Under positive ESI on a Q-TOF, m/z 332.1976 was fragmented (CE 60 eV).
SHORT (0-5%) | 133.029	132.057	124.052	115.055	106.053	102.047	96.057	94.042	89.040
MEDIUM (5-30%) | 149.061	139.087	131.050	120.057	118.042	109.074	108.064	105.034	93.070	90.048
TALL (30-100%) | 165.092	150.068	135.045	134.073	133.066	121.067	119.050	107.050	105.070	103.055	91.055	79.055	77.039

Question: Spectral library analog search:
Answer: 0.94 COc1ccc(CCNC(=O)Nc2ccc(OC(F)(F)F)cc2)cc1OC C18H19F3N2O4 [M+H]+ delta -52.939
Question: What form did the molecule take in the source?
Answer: [M+H]+
Question: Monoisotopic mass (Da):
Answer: 331.1896
Question: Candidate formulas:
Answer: C18H25N3O3 (+2.2 ppm), C16H30NO4P (-2.8 ppm), C14H29F3NO2P (+4.6 ppm), C12H27F2N3O5 (-4.7 ppm); 24 CHNOPSFCl formulas within 10 ppm
Question: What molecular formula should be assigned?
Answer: C18H25N3O3
Question: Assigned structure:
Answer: c1c[nH]c(C2OCCC2CNC(C)c2ccc(OC)c(OC)c2)n1
